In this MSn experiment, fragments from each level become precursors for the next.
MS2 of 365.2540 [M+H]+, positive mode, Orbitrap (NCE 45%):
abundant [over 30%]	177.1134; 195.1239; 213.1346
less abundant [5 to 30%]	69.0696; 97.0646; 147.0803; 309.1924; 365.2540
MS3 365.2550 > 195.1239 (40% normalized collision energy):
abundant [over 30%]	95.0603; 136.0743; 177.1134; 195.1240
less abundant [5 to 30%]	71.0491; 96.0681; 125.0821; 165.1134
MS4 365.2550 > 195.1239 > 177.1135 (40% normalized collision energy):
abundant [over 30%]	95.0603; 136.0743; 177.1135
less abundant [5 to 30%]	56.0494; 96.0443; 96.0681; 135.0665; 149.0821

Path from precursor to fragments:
C19H33N4O3+ -(C10H18O2)-> C9H15N4O+ -(H2O)-> C9H13N4+
Chemical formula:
C19H32N4O3
Can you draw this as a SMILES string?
CC(C)Cn1c(C2CCCO2)nnc1N1CC(C)OC2(CCOCC2)C1
